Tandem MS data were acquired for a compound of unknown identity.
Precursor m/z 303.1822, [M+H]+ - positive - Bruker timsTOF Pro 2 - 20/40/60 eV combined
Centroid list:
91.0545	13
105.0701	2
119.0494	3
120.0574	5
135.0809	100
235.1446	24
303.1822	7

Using [M+H]+, the arithmetic 303.1822 - 1.0073 gives 302.1749 Da for M.
Got 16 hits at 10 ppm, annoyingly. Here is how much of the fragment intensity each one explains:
C9H22N10S -0.1 ppm, 100%
C16H22N4O2 +2.1 ppm, 100%
C11H23ClN8 +5.0 ppm, 100%
Although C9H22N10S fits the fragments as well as C16H22N4O2 does, the formula is C16H22N4O2 (+2.1 ppm, RDBE 8).
Annotated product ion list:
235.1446 C13H19N2O2+, loss of C3H4N2
135.0809 C9H11O+, loss of C7H12N4O
91.0545 C7H7+, loss of C9H16N4O2; benzyl/tropylium
Likely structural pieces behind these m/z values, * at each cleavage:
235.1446 *CCCNC(=O)NCc1ccc(OC)c(C)c1
135.0809 *Cc1ccc(OC)c(C)c1
91.0545 *c1ccc(*)c(C)c1
Taken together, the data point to 3-[3-(1H-imidazol-1-yl)propyl]-1-[(4-methoxy-3-methylphenyl)methyl]urea (C16H22N4O2; COc1ccc(CNC(=O)NCCCn2ccnc2)cc1C).
